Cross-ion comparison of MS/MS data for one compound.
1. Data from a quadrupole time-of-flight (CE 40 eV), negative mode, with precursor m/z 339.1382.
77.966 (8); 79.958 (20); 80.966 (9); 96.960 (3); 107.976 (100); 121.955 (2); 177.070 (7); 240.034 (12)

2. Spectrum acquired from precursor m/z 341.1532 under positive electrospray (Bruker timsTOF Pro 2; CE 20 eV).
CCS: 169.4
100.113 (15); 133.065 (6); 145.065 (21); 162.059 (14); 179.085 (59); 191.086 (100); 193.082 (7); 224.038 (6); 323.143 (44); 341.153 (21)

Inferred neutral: 340.1455 from 339.1382 as [M-H]-, 340.1459 from 341.1532 as [M+H]+
FORMULA: C16H24N2O4S
FRAGMENTS: from the [M+H]+ precursor, 323.143 C16H23N2O3S+, 224.038 C10H10NO3S+, 162.059 C6H12NO2S+, 145.065 C10H9O+, 100.113 C6H14N+
NAME: 2-benzyl-3-{[(2-methylpiperidin-1-yl)sulfonyl]amino}propanoic acid
SMILES: C1(C)CCCCN1S(=O)(=O)NCC(Cc1ccccc1)C(=O)O
